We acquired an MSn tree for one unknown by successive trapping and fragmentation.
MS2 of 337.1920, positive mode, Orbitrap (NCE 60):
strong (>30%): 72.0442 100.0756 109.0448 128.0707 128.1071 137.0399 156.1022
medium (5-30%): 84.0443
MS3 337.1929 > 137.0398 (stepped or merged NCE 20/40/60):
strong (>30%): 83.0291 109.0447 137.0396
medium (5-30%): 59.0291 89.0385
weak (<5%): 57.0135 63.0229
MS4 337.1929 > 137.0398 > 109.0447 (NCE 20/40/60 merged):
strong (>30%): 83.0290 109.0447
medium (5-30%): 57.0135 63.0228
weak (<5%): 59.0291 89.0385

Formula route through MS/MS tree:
C18H26FN2O3+ -(C10H20N2O2)-> C8H6FO+ -(CO)-> C7H6F+
adduct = [M+H]+
formula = C18H25FN2O3
smiles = C1CC(Oc2cccc(F)c2)CN1C(=O)CCC(=O)N(CC)CC
